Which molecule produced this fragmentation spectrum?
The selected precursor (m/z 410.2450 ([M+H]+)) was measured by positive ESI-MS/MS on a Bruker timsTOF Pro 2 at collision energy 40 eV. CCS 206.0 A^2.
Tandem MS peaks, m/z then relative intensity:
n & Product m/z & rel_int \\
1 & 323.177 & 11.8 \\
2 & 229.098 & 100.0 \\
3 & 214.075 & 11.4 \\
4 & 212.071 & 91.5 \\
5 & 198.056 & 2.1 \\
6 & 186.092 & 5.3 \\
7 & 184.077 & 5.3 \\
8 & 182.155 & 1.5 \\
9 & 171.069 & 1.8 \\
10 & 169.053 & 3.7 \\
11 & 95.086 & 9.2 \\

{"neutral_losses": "C4H9NO (morpholine) to 323.177", "formula": "C24H31N3O3", "smiles": "C1COCCN1C1(C(C)NC(=O)c2ccc(OC)c(-c3ccccn3)c2)CCCC1"}
